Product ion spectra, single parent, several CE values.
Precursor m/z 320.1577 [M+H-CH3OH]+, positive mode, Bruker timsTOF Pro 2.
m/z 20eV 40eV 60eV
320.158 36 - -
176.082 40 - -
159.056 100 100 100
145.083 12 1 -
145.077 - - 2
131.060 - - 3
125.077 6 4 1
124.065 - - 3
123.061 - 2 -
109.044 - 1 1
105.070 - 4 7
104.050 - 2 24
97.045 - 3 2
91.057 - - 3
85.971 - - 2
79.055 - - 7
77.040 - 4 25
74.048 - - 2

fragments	176.082 C9H10N3O+; 159.056 C9H7N2O+; 145.083 C8H11F2+
formula	C18H23F2N3O2
name	N-{[4-(difluoromethyl)-1-methoxycyclohexyl]methyl}-1-methyl-1H-indazole-3-carboxamide
smiles	COC1(CNC(=O)c2nn(C)c3ccccc23)CCC(C(F)F)CC1
